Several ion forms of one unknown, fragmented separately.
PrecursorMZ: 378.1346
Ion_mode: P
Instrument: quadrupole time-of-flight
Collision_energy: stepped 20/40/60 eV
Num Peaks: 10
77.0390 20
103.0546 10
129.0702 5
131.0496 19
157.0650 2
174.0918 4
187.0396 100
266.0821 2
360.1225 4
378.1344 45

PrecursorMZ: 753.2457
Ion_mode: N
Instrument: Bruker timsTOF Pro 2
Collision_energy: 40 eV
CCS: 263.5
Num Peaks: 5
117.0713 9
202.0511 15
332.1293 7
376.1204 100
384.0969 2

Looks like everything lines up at 377.1273 from 378.1346 as [M+H]+, 377.1265 from 753.2457 as [2M-H]- neutral.
1. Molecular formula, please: C22H19NO5
2. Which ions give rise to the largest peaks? from the [M+H]+ precursor, 187.0396 C11H7O3+, 131.0496 C9H7O+, 129.0702 C10H9+, 103.0546 C8H7+, 77.0390 C6H5+
3. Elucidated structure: O=C(O)C1CN(C(=O)c2ccc(Oc3ccccc3)o2)CC1c1ccccc1
